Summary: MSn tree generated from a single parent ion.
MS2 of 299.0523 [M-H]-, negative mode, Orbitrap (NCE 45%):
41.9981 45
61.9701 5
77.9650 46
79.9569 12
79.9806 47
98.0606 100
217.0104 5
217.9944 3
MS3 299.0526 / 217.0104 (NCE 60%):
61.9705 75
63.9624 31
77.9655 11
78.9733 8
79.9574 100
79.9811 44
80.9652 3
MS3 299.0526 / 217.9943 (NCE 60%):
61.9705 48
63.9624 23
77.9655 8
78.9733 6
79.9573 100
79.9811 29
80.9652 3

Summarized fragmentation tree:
C12H15N2O3S2-, minus C5H6O gives C7H9N2O2S2-
Q: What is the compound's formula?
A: C12H16N2O3S2
Q: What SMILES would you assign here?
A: O=S(=O)(NC(=O)CC1CC1)N1CCc2sccc2C1
